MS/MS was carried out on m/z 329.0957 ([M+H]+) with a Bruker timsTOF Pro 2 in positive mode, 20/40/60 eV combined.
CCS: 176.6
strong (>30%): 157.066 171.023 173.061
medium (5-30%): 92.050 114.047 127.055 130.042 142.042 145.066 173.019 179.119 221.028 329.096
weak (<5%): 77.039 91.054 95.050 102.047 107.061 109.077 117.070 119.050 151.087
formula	C17H16N2O3S
smiles	c1ccc2c(S(=O)(=O)NCc3ccccn3)ccc(OC)c2c1
